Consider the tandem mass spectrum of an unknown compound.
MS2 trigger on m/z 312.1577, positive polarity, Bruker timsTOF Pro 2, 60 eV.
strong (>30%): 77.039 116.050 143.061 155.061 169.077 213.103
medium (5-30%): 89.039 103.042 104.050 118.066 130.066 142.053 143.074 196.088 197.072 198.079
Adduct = [M+H]+
Formula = C15H17N7O
Smiles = CC(C)c1cc(C(=O)NCc2nnn[nH]2)nn1-c1ccccc1
